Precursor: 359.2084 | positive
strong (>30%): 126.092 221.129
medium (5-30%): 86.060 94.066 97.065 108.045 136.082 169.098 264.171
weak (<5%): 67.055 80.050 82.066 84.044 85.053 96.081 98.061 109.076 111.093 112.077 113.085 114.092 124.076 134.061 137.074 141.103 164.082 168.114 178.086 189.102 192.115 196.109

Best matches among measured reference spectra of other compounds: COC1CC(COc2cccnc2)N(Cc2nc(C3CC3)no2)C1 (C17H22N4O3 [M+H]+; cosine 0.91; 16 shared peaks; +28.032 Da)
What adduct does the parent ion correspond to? [M+H]+
Which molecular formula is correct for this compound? C19H26N4O3
Detected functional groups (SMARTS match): methoxy, tertiary amine, pyridine, pyrrolidine
Candidate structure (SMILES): COC1CC(COc2cccnc2)N(Cc2nc(C3CCCC3)no2)C1
Which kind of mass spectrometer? Bruker timsTOF Pro 2
CE: 40 eV
CCS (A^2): 185.6
